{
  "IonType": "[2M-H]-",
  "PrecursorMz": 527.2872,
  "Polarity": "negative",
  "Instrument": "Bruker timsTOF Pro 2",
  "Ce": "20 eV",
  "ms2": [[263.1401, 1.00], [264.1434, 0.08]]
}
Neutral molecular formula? C14H20N2O3
Peak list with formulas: 263.1401 C14H19N2O3-
Compute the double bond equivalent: 6
